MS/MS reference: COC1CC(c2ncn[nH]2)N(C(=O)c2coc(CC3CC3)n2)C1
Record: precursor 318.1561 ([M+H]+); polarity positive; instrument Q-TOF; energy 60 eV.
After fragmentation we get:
strong (>30%): 67.055 [C5H7+] 94.066 [C6H8N+] 120.056 [C6H6N3+] 122.061 [C7H8NO+] 150.055 [C8H8NO2+]
medium (5-30%): 65.039 [C5H5+] 68.050 [C4H6N+] 70.040 [C2H4N3+] 77.039 78.034 [C5H4N+] 93.045 [C5H5N2+] 93.058 [C6H7N+] 95.050 96.045 [C5H6NO+] 96.056 [C4H6N3+] 108.055 [C5H6N3+] 135.066 [C6H7N4+] 205.098 [C11H13N2O2+]
weak (<5%): 80.049 [C5H6N+] 126.043
Ion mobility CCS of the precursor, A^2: 175.1
